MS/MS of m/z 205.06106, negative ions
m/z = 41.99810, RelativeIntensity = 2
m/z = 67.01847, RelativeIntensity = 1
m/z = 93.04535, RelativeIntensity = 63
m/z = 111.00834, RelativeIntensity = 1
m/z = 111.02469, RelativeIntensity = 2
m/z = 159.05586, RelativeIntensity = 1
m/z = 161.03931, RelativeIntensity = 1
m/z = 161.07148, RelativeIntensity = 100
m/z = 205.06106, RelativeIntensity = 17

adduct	[M-H]-
neutral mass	206.0691
candidate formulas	C5H11ClN6O (+0.2 ppm), C5H10F4N2O2 (+2.4 ppm), C8H12F2N2S (-2.9 ppm), C10H10N2O3 (-3.9 ppm), C10H13ClF2 (+4.6 ppm)
formula	C10H10N2O3
fragments	161.07148 C9H9N2O-, 93.04535 C5H5N2-
smiles	O=C(O)C1CC1C(=O)Nc1ccncc1
instrument	Orbitrap ID-X
collision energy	stepped or merged NCE 20/30/60
